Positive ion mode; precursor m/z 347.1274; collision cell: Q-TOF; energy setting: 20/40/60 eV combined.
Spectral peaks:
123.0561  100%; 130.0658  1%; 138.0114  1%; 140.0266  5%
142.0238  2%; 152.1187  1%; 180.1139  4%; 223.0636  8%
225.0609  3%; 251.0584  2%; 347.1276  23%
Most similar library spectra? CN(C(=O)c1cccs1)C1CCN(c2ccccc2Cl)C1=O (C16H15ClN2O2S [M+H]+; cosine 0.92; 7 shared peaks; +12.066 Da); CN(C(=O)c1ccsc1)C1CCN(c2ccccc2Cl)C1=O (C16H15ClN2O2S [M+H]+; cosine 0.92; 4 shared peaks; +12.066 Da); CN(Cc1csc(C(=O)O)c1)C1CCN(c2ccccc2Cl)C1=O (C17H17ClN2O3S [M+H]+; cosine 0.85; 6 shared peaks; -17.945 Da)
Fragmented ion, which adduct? [M+H]+
Which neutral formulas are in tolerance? C10H19ClN10S (-0.6 ppm), C17H19ClN4O2 (+1.4 ppm), C11H19F4N4O2P (+5.6 ppm), C14H19FN2O7 (+7.2 ppm), C9H20ClFN6O5 (+9.7 ppm); 88 CHNOPSFCl formulas within 10 ppm
Give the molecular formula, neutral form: C17H19ClN4O2
Which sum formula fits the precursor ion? C17H20ClN4O2+
Translate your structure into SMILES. C1CC(N(C)C(=O)c2cc(C)nn2C)C(=O)N1c1ccccc1Cl
